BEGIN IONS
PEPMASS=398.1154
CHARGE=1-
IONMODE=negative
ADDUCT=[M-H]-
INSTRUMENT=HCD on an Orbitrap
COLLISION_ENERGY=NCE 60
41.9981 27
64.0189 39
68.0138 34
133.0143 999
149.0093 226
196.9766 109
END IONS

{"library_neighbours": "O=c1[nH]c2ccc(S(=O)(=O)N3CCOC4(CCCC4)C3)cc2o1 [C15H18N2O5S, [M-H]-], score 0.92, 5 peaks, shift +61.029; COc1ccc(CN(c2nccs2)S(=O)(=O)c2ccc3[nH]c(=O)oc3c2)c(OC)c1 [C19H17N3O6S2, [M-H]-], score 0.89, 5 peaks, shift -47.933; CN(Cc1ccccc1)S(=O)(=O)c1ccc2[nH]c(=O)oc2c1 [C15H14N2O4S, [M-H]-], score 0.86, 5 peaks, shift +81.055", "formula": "C18H20F3N3O2S", "smiles": "Cc1ccc2c(c1)C1CN(C)CCC1N2S(=O)(=O)c1c[nH]c(C(F)(F)F)c1"}
